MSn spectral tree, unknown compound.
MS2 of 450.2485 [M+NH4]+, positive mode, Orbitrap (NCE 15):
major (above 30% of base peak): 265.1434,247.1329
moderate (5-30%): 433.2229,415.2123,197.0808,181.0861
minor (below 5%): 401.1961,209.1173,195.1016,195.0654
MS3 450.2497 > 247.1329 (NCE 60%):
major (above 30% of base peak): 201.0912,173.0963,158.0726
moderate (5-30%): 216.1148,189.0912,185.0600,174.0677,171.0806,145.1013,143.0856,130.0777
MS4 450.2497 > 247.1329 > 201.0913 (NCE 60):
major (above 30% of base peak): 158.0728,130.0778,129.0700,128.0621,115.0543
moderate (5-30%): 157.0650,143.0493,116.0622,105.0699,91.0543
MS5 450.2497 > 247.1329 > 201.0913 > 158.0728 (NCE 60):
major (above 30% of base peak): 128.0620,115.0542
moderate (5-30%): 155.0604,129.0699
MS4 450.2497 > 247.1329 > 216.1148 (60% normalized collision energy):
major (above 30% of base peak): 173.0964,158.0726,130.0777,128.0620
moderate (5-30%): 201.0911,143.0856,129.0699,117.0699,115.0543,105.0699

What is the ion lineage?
C24H36NO7+ -(C9H17NO4)-> C15H19O3+ -(C2H6O)-> C13H13O2+ -(C2H3O)-> C11H10O+
C24H36NO7+ -(C9H17NO4)-> C15H19O3+ -(CH3O)-> C14H16O2+
{"formula": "C24H32O7", "np_class": "Shikimates and Phenylpropanoids; Lignans", "smiles": "COc1cc(C2OC(c3cc(OC)c(OC)c(OC)c3)C(C)C2C)cc(OC)c1OC", "name": "(2R,3R,4R,5R)-3,4-dimethyl-2,5-bis(3,4,5-trimethoxyphenyl)oxolane"}
